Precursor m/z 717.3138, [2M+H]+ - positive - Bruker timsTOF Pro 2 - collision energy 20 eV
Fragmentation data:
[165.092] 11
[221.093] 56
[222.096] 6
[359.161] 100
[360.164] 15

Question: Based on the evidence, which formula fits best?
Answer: C19H22N2O5
Question: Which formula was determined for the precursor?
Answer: C38H45N4O10+
Question: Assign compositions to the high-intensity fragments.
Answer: 359.161 C19H23N2O5+, 221.093 C11H13N2O3+, 165.092 C10H13O2+
Question: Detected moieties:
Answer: methoxy; urea; benzene ring
Question: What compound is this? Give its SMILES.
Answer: C(=O)(NCc1ccc2c(c1)OCO2)NC(C)c1ccc(OC)cc1OC
